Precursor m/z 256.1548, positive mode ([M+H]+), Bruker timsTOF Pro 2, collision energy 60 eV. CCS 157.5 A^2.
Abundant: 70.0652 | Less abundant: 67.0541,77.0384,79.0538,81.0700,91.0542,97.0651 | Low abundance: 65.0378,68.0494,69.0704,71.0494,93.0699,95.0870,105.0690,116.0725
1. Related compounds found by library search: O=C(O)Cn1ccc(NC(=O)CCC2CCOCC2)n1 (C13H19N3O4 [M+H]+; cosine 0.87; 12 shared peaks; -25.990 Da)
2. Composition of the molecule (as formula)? C13H21NO4
3. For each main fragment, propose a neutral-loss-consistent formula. 79.0538 C6H7+; 77.0384 C6H5+; 70.0652 C4H8N+
4. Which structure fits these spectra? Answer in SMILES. O1CCCC(CCC(=O)N2CCCC2C(=O)O)C1
5. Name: 1-[3-(oxan-3-yl)propanoyl]pyrrolidine-2-carboxylic acid
